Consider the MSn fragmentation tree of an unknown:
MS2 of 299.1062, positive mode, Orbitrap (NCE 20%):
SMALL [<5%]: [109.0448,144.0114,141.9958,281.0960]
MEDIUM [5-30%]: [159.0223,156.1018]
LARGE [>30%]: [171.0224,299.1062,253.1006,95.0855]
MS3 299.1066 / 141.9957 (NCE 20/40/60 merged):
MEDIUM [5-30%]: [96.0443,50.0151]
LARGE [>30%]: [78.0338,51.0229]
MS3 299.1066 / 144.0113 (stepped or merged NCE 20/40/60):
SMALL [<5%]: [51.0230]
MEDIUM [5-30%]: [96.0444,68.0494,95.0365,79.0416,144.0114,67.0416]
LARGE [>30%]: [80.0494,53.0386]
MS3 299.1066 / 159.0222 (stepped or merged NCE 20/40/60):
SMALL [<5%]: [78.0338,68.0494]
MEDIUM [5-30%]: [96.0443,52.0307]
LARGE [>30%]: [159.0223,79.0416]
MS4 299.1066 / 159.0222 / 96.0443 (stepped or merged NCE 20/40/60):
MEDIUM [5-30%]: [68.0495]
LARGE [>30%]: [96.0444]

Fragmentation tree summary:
C13H19N2O4S+, minus C8H15NO2 gives C5H4NO2S+
C13H19N2O4S+, minus C8H13NO2 gives C5H6NO2S+
C13H19N2O4S+, minus C8H12O2 gives C5H7N2O2S+
1. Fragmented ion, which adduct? [M+H]+
2. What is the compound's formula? C13H18N2O4S
3. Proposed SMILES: O=S(=O)(NCC1CCC(C(=O)O)CC1)c1cccnc1
4. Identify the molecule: (1r,4r)-4-[(pyridine-3-sulfonamido)methyl]cyclohexane-1-carboxylic acid
